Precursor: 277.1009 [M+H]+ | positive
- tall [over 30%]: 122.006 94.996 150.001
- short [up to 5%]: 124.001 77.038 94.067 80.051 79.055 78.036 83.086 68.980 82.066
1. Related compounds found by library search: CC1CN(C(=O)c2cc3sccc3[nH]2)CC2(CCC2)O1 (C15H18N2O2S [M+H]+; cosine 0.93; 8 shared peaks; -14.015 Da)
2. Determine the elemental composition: C14H16N2O2S
3. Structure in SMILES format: O=C(NC1CC12CCOCC2)c1cc2sccc2[nH]1
4. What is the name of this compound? N-{6-oxaspiro[2.5]octan-1-yl}-4H-thieno[3,2-b]pyrrole-5-carboxamide
5. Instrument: Bruker timsTOF Pro 2
6. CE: 60 eV
7. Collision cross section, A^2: 163.4
